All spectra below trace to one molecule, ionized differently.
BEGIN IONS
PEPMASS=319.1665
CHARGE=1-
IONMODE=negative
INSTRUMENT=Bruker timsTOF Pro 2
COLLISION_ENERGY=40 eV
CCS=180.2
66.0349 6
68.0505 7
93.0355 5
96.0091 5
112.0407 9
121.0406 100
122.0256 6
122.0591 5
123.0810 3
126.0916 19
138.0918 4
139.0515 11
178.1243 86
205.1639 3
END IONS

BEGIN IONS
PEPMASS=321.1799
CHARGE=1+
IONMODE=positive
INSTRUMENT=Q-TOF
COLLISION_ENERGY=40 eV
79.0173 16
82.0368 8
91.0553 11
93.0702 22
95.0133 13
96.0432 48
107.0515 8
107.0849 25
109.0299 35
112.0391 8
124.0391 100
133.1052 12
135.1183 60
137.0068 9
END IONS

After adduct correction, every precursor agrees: 320.1738 from 319.1665 as [M-H]-; 320.1726 from 321.1799 as [M+H]+.
Anyone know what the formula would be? C17H24N2O4. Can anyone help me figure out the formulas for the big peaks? from the [M-H]- precursor, 178.1243 C11H16NO-; 139.0515 C6H7N2O2-; 126.0916 C7H12NO-; 121.0406 C6H5N2O-; 112.0407 C5H6NO2-. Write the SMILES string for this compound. NC(=O)c1ccc(CNC(=O)C2CC(O)(C3CCCCC3)C2)o1.
